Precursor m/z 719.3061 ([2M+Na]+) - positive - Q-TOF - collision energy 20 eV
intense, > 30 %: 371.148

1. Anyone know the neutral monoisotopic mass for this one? 348.1586
2. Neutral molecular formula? C20H20N4O2
